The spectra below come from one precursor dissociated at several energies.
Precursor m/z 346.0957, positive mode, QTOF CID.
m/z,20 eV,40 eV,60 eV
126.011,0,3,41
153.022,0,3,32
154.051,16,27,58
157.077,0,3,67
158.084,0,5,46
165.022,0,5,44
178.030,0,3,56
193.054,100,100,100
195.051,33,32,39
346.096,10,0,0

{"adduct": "[M+H]+", "formula": "C17H16ClN3O3", "smiles": "CC(OC(=O)c1ccn(C)c(=O)c1)c1nc2cc(Cl)ccc2n1C", "name": "1-(5-chloro-1-methyl-1H-1,3-benzodiazol-2-yl)ethyl 1-methyl-2-oxo-1,2-dihydropyridine-4-carboxylate"}
